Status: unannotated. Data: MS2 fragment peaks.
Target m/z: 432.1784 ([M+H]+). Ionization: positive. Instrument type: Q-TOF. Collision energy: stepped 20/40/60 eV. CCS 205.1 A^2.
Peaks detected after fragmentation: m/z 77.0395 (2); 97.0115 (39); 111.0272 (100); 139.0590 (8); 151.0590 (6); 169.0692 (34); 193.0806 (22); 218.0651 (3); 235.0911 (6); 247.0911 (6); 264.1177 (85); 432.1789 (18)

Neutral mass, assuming [M+H]+: 432.1784 - 1.0073 = 431.1711 Da.
How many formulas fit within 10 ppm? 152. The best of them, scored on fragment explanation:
C19H30FN3O3S2 -0.3 ppm, 100%
C15H27F2N3O9 -1.0 ppm, 100%
C14H22F5N7O3 +1.6 ppm, 100%
C20H23F2N7S +1.7 ppm, 100%
C22H29N3O2S2 +2.3 ppm, 100%
Both C22H29N3O2S2 and C15H27F2N3O9 annotate the same product ions, yet the formula is C22H29N3O2S2 (+2.3 ppm, RDBE 10).
Interpretation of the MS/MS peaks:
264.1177 C13H18N3OS+, loss of C9H12OS
247.0911 C13H15N2OS+, loss of C9H15NOS
193.0806 C10H13N2S+, loss of C12H17NO2S
169.0692 C9H13OS+, loss of C13H17N3OS
139.0590 C8H11S+, loss of C14H19N3O2S
111.0272 C6H7S+, loss of C16H23N3O2S
97.0115 C5H5S+, loss of C17H25N3O2S
Substructures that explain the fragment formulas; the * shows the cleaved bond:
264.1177 *NCCC(=O)Nc1sc2c(c1C#N)CCCCC2
247.0911 *CCC(=O)Nc1sc2c(c1C#N)CCCCC2
193.0806 *Nc1sc2c(c1C#N)CCCCC2
169.0692 *C(c1cccs1)C(C)(C)CO
Conclusion: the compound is CC(C)(CO)C(NCCC(=O)Nc1sc2c(c1C#N)CCCCC2)c1cccs1, formula C22H29N3O2S2.
